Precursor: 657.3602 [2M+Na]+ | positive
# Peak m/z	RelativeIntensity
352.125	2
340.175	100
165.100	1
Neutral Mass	317.1852
Formula	C16H23N5O2
Precursor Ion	C32H46N10NaO4+
Fragments	340.175 C16H23N5NaO2+
Rdbe	8
Smiles	c1cc[nH]c1C(=O)NC1CCCCC1Cc1nn(C)c(=O)n1C
Instrument	Bruker timsTOF Pro 2
Collision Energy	40 eV
Ccs	252.3
